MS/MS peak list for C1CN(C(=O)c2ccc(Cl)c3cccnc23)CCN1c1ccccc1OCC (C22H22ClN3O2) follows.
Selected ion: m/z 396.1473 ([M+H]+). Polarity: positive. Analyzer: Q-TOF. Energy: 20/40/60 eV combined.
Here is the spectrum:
mass/charge	norm. int.
396.1485	424
259.0638	27
233.0482	72
190.0064	999
189.0218	24
162.0109	311
127.0419	44
126.0342	36
CCS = 187.4
